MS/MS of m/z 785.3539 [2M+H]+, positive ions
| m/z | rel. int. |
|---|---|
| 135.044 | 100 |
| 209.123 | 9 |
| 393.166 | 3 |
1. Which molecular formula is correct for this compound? C23H24N2O4
2. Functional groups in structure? amide, lactam, benzene ring
3. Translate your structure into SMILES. O=C1CCc2cc(C(=O)N(Cc3ccc4c(c3)OCO4)C3CCCC3)ccc2N1
4. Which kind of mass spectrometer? Bruker timsTOF Pro 2
5. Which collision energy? 60 eV
6. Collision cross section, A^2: 277.6
